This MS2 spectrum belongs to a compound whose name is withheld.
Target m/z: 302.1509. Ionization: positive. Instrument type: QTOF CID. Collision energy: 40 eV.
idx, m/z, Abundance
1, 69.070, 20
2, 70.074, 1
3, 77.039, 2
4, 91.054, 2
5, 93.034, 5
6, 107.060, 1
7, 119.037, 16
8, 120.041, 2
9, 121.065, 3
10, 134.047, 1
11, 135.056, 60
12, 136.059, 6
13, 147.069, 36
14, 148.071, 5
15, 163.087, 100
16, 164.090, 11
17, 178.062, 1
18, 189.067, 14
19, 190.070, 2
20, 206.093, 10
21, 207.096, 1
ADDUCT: [M+H]+
FORMULA: C16H19N3O3
SMILES: CCOc1ccc(-c2nnc(NC(=O)C3CCCC3)o2)cc1
